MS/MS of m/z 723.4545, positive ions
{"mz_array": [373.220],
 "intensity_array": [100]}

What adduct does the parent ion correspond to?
[2M+Na]+
Monoisotopic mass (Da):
350.2318
Formula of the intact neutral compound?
C18H30N4O3
Major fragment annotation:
373.220 C18H30N4NaO3+
Which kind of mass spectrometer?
Bruker timsTOF Pro 2
CE:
20/40/60 eV combined
CCS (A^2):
284.6
